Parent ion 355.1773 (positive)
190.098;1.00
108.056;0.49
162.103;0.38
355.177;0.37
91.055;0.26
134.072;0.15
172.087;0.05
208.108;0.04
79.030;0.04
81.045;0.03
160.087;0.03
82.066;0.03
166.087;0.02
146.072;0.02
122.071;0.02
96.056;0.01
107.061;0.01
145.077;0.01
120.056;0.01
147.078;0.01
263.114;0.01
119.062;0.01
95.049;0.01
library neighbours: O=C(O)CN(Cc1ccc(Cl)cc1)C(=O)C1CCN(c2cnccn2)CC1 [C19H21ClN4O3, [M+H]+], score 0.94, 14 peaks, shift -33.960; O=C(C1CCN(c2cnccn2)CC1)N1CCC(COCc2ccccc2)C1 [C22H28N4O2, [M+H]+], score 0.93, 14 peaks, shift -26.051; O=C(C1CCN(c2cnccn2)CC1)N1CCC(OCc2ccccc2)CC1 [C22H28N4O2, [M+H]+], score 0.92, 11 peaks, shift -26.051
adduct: [M+H]+
candidate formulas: C19H22N4O3 (+2.4 ppm), C18H27ClN2O3 (-2.8 ppm), C16H32ClO4P (-7.5 ppm); 52 CHNOPSFCl formulas within 10 ppm
formula: C19H22N4O3
fragments: 190.098 C10H12N3O+; 162.103 C9H12N3+; 134.072 C7H8N3+; 108.056 C5H6N3+; 91.055 C7H7+
groups: carboxylic acid, amide, benzene ring, piperidine
smiles: O=C(O)CN(Cc1ccccc1)C(=O)C1CCN(c2cnccn2)CC1
name: 2-{N-benzyl-1-[1-(pyrazin-2-yl)piperidin-4-yl]formamido}acetic acid
instrument: Bruker timsTOF Pro 2
collision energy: stepped 20/40/60 eV
ccs: 183.8
